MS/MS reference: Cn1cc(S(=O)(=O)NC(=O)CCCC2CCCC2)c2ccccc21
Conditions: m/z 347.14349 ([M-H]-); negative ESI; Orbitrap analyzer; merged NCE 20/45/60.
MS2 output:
strong (>30%): 209.03868 347.14363
medium (5-30%): 41.99808 77.96510 130.05342 130.06589
weak (<5%): 63.96199 131.03732 141.04557 194.01543 194.02779
